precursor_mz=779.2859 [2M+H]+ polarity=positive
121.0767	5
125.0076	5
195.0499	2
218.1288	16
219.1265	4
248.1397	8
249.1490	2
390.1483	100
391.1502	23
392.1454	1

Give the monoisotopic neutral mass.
389.1409
Determine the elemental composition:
C19H23N3O4S
Structure, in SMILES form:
O=C(NC1CCc2[nH]ncc2C1)C1(S(=O)(=O)c2ccccc2)CCOCC1
Instrument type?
Bruker timsTOF Pro 2
Collision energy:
20/40/60 eV combined
